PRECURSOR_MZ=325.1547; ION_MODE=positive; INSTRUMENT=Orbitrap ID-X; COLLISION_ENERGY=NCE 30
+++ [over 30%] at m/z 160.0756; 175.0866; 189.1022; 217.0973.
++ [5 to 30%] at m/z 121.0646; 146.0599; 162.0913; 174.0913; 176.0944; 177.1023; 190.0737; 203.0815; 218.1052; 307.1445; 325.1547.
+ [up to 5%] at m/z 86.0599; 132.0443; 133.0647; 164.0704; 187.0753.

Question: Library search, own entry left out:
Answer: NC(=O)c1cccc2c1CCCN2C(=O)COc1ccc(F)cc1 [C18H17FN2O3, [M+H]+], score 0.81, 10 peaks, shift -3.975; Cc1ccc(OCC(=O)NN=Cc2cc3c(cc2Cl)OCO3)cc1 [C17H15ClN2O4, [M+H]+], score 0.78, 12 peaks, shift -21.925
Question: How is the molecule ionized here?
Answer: [M+H]+
Question: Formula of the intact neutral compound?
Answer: C19H20N2O3
Question: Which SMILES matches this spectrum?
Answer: Cc1ccc(OCC(=O)NN=C2CCOc3c(C)cccc32)cc1
Question: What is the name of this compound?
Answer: N'-(8-methyl-2,3-dihydro-4H-chromen-4-ylidene)-2-(4-methylphenoxy)acetohydrazide
